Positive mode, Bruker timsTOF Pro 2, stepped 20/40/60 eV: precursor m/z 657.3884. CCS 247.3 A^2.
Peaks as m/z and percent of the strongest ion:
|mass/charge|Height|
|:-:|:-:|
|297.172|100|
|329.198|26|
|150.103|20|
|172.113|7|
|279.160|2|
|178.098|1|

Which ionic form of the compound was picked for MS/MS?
[2M+H]+
Neutral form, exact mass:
328.1899
What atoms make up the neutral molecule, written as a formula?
C18H24N4O2
Q: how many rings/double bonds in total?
9
Structure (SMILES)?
COC(C)c1cccc(NC2CCCN(c3cnn(C)c3)C2=O)c1
Name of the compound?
3-{[3-(1-methoxyethyl)phenyl]amino}-1-(1-methyl-1H-pyrazol-4-yl)piperidin-2-one
